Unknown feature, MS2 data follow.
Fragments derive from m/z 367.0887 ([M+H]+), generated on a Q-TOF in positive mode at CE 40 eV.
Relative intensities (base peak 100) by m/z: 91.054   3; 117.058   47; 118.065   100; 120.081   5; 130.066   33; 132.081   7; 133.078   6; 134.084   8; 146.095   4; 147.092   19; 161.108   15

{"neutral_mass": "366.0805", "diagnostic_ions": "91.054 = benzyl/tropylium", "formula": "C17H19ClN2O3S", "smiles": "c1cccc2c1CN(C)CCN2S(=O)(=O)c1cc(OC)ccc1Cl"}
